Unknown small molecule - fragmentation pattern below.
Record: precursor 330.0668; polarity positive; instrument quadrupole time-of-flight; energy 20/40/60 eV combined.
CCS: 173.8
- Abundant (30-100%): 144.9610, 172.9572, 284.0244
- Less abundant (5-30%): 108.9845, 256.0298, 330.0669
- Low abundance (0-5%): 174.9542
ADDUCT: [M+H]+
NEUTRAL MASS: 329.0585
PRECURSOR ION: C15H18Cl2NO3+
FRAGMENTS: 284.0244 C13H12Cl2NO2+, 172.9572 C7H3Cl2O+, 144.9610 C6H3Cl2+
FORMULA: C15H17Cl2NO3
GROUPS: ester; amide; benzene ring; piperidine; aryl chloride
SMILES: Clc1cc(Cl)cc(C(=O)N2CCCC(C(=O)OCC)C2)c1
